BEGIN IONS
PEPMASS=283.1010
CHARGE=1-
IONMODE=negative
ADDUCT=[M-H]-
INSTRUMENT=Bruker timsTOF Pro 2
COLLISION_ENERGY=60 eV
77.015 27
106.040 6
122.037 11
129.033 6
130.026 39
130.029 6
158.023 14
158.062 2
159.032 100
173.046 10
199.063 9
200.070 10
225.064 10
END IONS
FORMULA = C15H13FN4O
SMILES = c1(C(=O)Nc2ccc3nc(C)nn3c2)ccc(F)c(C)c1
